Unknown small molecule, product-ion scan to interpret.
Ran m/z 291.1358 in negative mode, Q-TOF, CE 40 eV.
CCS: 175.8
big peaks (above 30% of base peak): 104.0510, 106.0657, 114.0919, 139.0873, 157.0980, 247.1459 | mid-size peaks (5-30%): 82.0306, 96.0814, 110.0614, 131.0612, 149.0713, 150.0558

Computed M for [M-H]-: 291.1358 + 1.0073 = 292.1431
Q: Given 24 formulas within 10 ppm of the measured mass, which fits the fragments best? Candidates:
C8H20N8O2S +0.3 ppm, 97%
C15H20N2O4 +2.6 ppm, 100%
C10H21ClN6O2 +5.6 ppm, 86%
C9H21N6O3P +6.2 ppm, 97%
C8H17FN8O3 +7.9 ppm, 97%
Tie-break: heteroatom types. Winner C15H20N2O4 (+2.6 ppm, RDBE 7); runner-up C8H20N8O2S needs more element kinds.
Given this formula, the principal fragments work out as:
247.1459 C14H19N2O2-, loss of carbon dioxide (CO2)
157.0980 C7H13N2O2-, loss of C8H6O2
150.0558 C8H8NO2-, loss of C7H11NO2
149.0713 C8H9N2O-, loss of C7H10O3
139.0873 C7H11N2O-, loss of C8H8O3
114.0919 C6H12NO-, loss of C9H7NO3
106.0657 C7H8N-, loss of C8H11NO4
104.0510 C7H6N-, loss of C8H13NO4
96.0814 C6H10N-, loss of C9H9NO4
Parts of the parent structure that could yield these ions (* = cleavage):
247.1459 *c1ccc(CNC(=O)NC2CCCOCC2)cc1
157.0980 *NC(=O)NC1CCCOCC1
150.0558 *NCc1ccc(C(=O)O)cc1
149.0713 *NC(=O)NCc1ccc(*)cc1
In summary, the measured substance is O=C(NCc1ccc(C(=O)O)cc1)NC1CCCOCC1, of composition C15H20N2O4.
